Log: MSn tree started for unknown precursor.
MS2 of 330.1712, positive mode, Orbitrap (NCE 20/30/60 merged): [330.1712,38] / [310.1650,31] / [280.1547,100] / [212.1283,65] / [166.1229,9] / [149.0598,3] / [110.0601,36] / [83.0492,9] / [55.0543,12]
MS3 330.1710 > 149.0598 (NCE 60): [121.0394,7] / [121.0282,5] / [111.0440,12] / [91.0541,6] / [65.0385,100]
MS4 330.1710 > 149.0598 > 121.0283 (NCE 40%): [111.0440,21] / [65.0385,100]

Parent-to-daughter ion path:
C16H25FNO5+ -(C7H16FNO3)-> C9H9O2+ -(C2H4)-> C7H5O2+
1. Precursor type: [M+H]+
2. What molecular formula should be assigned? C16H24FNO5
3. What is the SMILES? O=C(O)C1CCC(C2CCN(C(=O)C3(F)CCOCC3)CC2)O1
